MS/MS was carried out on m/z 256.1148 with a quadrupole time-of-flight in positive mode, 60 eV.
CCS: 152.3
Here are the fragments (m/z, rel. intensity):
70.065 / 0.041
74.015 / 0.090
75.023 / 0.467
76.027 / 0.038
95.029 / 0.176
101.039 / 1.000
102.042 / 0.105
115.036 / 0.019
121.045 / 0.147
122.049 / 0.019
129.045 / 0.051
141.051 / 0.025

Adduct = [M+H]+
Precursor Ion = C13H16F2NO2+
Formula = C13H15F2NO2
Rdbe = 6
Smiles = c1(F)ccc(F)c(C(C)N2CCC(C(=O)O)C2)c1
